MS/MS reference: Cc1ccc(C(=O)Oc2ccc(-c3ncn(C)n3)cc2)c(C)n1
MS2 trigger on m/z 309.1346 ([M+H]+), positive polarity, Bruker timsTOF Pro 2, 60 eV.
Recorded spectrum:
#Mass|Height|Annotation
77.039|17|C6H5+
78.035|7|
79.055|10|C6H7+
80.050|6|
92.050|5|C6H6N+
106.066|100|C7H8N+
107.073|55|C7H9N+
120.045|11|C7H6NO+
135.057|2|
176.083|8|C9H10N3O+
